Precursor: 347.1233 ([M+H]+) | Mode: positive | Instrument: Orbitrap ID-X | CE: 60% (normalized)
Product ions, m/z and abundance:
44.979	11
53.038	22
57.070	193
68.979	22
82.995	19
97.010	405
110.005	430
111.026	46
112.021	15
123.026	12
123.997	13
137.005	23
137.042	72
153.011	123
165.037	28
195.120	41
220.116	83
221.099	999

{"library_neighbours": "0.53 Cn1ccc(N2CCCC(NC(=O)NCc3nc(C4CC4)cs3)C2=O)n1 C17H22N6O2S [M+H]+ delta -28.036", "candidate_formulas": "C26H15F (+0.7 ppm), C16H24FO3PS (-2.2 ppm), C18H22N2OS2 (-3.8 ppm); 43 CHNOPSFCl formulas within 5 ppm", "formula": "C18H22N2OS2", "fragments": "221.099 C13H17OS+; 110.005 C5H4NS+; 97.010 C5H5S+", "diagnostic_ions": "57.070 = butyl cation", "groups": "amide, thiophene", "smiles": "CC(C)(C)C1CCc2c(C(=O)NN=Cc3cccs3)csc2C1"}
